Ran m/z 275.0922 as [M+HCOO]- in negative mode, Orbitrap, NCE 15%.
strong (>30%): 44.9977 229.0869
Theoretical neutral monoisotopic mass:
230.0943
Formula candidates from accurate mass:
C12H16F2S (-0.4 ppm), C14H14O3 (-1.3 ppm), C6H16ClFN4O2 (-2.5 ppm); 8 CHNOPSFCl formulas within 5 ppm
Give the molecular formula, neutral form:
C14H14O3
What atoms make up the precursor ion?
C15H15O5-
What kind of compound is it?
Phenylpropanoids and polyketides > Stilbenes
What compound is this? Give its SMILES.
Oc1ccc(CCc2cc(O)cc(O)c2)cc1
Compound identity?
Dihydroresveratrol
Biological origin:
Hydrangea serrata, Hydrangea macrophylla
